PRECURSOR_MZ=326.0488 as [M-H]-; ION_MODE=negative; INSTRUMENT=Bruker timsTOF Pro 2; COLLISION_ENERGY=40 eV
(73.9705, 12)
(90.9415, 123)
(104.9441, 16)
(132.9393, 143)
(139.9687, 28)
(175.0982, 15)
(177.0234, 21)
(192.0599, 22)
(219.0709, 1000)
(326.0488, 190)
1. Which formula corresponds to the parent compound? C12H14ClN5O2S
2. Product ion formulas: 132.9393 C3ClNOS-
3. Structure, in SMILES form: O=C(NCc1nnc2n1CCCCC2)c1snc(O)c1Cl
